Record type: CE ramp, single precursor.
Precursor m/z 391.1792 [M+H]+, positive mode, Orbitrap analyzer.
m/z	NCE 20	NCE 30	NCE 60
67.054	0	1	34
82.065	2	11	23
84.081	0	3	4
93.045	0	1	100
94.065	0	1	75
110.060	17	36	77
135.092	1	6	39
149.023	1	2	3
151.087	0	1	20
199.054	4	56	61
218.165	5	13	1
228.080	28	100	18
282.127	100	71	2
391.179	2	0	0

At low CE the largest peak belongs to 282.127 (C13H20N3O2S+); by high CE, 93.045 (C5H5N2+) is largest.
Fragments: 282.127 C13H20N3O2S+; 228.080 C9H14N3O2S+; 199.054 C8H11N2O2S+; 135.092 C8H11N2+; 110.060 C6H8NO+; 94.065 C6H8N+; 93.045 C5H5N2+; 82.065 C5H8N+
Formula: C19H26N4O3S
Smiles: n1c2c(c(S(=O)(=O)N3CCC(Oc4ncccc4C)CC3)n1C)CCCC2
